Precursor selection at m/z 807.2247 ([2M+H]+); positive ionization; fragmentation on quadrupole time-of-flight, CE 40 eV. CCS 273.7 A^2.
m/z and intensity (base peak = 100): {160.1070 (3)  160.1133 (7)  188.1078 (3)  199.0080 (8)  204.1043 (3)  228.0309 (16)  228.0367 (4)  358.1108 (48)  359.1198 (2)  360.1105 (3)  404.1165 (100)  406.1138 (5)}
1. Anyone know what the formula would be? C20H21NO6S
2. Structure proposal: O=C(O)C1(c2ccccc2)CCN(S(=O)(=O)c2ccc3c(c2)OCCO3)CC1
